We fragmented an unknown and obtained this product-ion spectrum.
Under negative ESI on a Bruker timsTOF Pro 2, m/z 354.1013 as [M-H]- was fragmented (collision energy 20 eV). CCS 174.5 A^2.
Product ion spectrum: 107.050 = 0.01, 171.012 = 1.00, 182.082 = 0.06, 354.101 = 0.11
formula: C16H21NO6S
groups: carboxylic acid; amide; sulfone; methoxy; benzene ring; pyrrolidine
smiles: COc1ccc(S(=O)(=O)CC(C)C(=O)N2CCCC2C(=O)O)cc1
